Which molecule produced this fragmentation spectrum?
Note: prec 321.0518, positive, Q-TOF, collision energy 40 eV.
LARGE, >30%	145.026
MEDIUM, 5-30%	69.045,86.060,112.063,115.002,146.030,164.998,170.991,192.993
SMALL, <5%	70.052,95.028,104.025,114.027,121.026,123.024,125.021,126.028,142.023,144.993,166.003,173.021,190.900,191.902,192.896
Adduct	[M+H]+
Formula	C12H11F3N2O3S
Smiles	c1cccc(C(F)(F)F)c1S(=O)(=O)Nc1c(C)noc1C
